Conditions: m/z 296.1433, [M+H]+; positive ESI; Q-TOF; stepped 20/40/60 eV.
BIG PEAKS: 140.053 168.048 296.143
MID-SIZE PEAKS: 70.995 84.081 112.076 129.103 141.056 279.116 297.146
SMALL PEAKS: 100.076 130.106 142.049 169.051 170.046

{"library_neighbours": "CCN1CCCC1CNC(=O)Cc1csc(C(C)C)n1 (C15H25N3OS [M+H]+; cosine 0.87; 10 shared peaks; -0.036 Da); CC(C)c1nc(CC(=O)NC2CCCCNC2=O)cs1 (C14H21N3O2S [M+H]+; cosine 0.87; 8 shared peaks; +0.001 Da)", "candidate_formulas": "C14H21N3O2S (+2.0 ppm), C11H19F2N3O4 (+5.6 ppm), C6H17F4N7O2 (-6.6 ppm); 22 CHNOPSFCl formulas within 10 ppm", "formula": "C14H21N3O2S", "smiles": "CC(C)c1nc(CC(=O)N2CCCC(C(N)=O)C2)cs1", "name": "1-{2-[2-(propan-2-yl)-1,3-thiazol-4-yl]acetyl}piperidine-3-carboxamide"}
